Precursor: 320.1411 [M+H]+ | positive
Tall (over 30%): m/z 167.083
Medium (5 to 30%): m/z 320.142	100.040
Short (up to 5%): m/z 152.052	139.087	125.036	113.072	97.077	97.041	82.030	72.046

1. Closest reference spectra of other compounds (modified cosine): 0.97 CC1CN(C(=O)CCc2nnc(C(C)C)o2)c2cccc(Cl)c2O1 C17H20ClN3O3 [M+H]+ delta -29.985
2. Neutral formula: C16H18FN3O3
3. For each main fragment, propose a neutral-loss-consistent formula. 100.040 C4H6NO2+
4. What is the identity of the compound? 1-(6-fluoro-3,4-dihydro-2H-1,4-benzoxazin-4-yl)-3-[5-(propan-2-yl)-1,3,4-oxadiazol-2-yl]propan-1-one
5. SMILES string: CC(C)c1nnc(CCC(=O)N2CCOc3ccc(F)cc32)o1
6. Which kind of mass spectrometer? Bruker timsTOF Pro 2
7. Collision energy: stepped 20/40/60 eV
8. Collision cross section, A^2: 177.4
